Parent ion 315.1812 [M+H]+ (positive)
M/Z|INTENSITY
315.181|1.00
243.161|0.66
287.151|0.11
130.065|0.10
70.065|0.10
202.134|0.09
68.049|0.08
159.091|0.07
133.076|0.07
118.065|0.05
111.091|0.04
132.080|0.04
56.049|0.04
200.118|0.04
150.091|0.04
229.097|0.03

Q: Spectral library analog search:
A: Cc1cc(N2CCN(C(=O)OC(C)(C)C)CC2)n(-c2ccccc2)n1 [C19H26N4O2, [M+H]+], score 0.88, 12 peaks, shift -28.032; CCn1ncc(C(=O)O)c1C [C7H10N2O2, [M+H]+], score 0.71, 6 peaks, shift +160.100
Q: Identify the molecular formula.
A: C17H22N4O2
Q: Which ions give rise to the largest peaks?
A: 287.151 C15H19N4O2+; 243.161 C14H19N4+; 70.065 C4H8N+
Q: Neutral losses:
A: C2H4 (ethylene) to 287.151
Q: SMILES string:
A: CCOC(=O)N1CCN(c2cc(C)nn2-c2ccccc2)CC1
Q: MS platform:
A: Orbitrap ID-X
Q: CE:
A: stepped or merged NCE 20/45/60
